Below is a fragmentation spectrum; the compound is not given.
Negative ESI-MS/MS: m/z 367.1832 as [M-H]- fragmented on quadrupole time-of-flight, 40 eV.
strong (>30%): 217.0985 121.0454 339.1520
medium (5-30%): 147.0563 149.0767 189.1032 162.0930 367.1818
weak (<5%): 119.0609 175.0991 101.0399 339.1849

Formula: C22H25FN2O2
Groups: amide; benzene ring; aryl fluoride
Smiles: CC(C)C(=O)Nc1cccc(CNC(=O)C2(c3cccc(F)c3)CCC2)c1
Name: 1-(3-fluorophenyl)-N-{[3-(2-methylpropanamido)phenyl]methyl}cyclobutane-1-carboxamide
